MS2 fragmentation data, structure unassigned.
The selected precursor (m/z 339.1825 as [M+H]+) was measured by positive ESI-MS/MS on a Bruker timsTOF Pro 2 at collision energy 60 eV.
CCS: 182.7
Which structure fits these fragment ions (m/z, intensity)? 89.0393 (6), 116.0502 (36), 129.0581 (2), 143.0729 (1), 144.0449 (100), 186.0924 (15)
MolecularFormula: C19H22N4O2. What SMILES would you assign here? C1CCN(C(=O)c2cn(CCC)c3ccccc23)C1c1noc(C)n1. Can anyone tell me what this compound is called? 3-[2-(5-methyl-1,2,4-oxadiazol-3-yl)pyrrolidine-1-carbonyl]-1-propyl-1H-indole.
